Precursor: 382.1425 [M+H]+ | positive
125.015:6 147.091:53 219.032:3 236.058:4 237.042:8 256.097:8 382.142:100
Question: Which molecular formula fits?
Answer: C20H20ClN5O
Question: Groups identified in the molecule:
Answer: amide, aniline nitrogen, benzene ring, pyrazole, aryl chloride
Question: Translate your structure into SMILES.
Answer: CN(C)c1ccc(C=NNC(=O)c2ccn(Cc3ccc(Cl)cc3)n2)cc1
Question: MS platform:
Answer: Orbitrap ID-X
Question: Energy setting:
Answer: 20% (normalized)
